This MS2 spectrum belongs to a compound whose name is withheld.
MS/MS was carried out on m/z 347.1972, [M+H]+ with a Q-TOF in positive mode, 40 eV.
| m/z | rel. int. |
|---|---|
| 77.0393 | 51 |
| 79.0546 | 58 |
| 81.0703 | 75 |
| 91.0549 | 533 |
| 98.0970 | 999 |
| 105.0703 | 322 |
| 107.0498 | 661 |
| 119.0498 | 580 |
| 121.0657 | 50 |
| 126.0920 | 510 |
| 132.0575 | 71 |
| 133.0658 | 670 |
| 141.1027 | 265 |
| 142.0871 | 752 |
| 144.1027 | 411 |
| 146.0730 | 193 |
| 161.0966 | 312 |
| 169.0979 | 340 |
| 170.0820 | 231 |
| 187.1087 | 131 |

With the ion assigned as [M+H]+, the free molecule has mass 347.1972 - 1.0073 = 346.1899.
Mass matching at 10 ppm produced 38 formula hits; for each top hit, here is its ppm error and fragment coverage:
C12H26N8O2S -0.1 ppm, 100%
C19H26N2O4 +1.9 ppm, 100%
C13H27N6O3P +4.9 ppm, 100%
Rather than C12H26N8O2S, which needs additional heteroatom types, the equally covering C19H26N2O4 is selected (+1.9 ppm, RDBE 8).
Breaking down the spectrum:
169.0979 C8H13N2O2+, loss of C11H14O2
144.1027 C7H14NO2+, loss of C12H13NO2
142.0871 C7H12NO2+, loss of C12H15NO2
133.0658 C9H9O+, loss of C10H18N2O3
126.0920 C7H12NO+, loss of C12H15NO3
119.0498 C8H7O+, loss of C11H20N2O3
107.0498 C7H7O+, loss of C12H20N2O3
98.0970 C6H12N+, loss of C13H15NO4
91.0549 C7H7+, loss of C12H20N2O4; benzyl/tropylium
Assigned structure C1C(C)CN(C(=O)NCc2ccccc2OCC2CC2)CC1C(=O)O; molecular formula C19H26N2O4.
